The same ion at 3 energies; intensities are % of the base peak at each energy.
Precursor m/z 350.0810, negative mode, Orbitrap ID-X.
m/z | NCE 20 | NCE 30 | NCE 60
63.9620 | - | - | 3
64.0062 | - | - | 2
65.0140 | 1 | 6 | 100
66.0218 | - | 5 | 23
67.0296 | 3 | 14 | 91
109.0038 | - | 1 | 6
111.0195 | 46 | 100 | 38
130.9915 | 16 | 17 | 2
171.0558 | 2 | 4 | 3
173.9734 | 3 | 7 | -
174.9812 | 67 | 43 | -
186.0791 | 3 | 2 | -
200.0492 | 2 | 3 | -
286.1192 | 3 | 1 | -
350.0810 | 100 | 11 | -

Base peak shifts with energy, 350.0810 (C15H16N3O5S-) first, then 65.0140 (C3HN2-) at the top of the ramp.
Q: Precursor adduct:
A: [M-H]-
Q: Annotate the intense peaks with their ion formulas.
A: 174.9812 C4H3N2O4S-, 130.9915 C3H3N2O2S-, 111.0195 C4H3N2O2-, 67.0296 C3H3N2-, 66.0218 C3H2N2-, 65.0140 C3HN2-
Q: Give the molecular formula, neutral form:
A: C15H17N3O5S
Q: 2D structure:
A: c1ccc(CN(C2CC2)S(=O)(=O)c2[nH]ncc2C(=O)O)c(OC)c1
